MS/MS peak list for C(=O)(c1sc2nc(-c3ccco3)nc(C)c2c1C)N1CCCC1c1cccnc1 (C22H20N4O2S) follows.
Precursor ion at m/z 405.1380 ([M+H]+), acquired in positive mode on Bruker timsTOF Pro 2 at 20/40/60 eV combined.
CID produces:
136.022; 7
201.049; 5 (C11H9N2S+)
229.044; 22 (C12H9N2OS+)
231.059; 4 (C12H11N2OS+)
257.038; 52
405.140; 100 (C22H21N4O2S+)
CCS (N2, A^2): 191.8
